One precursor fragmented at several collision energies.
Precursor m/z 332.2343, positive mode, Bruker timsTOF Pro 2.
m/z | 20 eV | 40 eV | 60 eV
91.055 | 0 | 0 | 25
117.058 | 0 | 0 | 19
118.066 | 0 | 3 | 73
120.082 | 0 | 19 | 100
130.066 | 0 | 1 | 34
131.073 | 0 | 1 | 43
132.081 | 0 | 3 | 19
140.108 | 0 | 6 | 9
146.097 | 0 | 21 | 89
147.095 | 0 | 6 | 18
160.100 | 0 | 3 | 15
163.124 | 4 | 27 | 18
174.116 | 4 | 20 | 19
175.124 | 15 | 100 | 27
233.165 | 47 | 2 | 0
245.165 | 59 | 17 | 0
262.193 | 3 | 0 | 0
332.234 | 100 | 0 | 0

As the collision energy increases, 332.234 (C19H30N3O2+) gives way to 120.082 (C8H10N+) as the dominant ion.
1. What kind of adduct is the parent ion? [M+H]+
2. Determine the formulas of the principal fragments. 245.165 C15H21N2O+; 233.165 C14H21N2O+; 175.124 C11H15N2+; 174.116 C11H14N2+; 163.124 C10H15N2+; 160.100 C10H12N2+; 146.097 C10H12N+; 132.081 C9H10N+
3. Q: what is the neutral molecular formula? C19H29N3O2
4. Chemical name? 2-methyl-N-({2-[4-(2-methylpropanoyl)piperazin-1-yl]phenyl}methyl)propanamide
5. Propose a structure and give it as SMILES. CC(C)C(=O)NCc1ccccc1N1CCN(C(=O)C(C)C)CC1
